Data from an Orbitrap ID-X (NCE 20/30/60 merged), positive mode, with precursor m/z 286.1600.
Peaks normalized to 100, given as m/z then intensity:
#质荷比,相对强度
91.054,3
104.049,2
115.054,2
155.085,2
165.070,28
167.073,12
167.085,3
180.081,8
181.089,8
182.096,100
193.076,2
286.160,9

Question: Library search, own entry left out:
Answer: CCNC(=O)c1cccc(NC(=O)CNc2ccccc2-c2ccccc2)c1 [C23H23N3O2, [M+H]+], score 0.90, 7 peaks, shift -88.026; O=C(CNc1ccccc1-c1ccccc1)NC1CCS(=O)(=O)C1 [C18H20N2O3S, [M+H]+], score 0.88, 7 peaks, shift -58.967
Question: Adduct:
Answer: [M+H-H2O]+
Question: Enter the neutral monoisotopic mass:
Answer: 303.1623
Question: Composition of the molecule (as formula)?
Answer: C21H21NO
Question: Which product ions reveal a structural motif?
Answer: 91.054 = benzyl/tropylium
Question: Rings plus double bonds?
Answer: 12
Question: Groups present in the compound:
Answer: alcohol; aniline nitrogen; benzene ring
Question: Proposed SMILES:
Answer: OC(CC(Nc1ccccc1)c1ccccc1)c1ccccc1
